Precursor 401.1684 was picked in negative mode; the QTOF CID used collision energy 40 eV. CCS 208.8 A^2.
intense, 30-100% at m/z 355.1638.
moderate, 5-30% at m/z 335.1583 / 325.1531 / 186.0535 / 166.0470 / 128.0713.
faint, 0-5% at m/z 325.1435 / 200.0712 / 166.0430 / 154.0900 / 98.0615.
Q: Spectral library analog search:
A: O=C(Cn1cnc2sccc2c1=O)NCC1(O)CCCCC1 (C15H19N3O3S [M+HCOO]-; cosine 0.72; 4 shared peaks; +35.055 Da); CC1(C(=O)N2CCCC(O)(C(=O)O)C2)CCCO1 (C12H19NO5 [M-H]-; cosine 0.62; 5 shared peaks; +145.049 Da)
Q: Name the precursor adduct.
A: [M+HCOO]-
Q: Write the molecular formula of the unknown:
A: C18H23F3N2O2
Q: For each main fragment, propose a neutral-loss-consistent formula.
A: 355.1638 C18H22F3N2O2-; 186.0535 C9H7F3N-; 128.0713 C6H10NO2-
Q: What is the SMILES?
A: O=C(NC1CCN(Cc2ccc(C(F)(F)F)cc2)C1)C1CCOCC1
Q: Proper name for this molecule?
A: N-(1-{[4-(trifluoromethyl)phenyl]methyl}pyrrolidin-3-yl)oxane-4-carboxamide
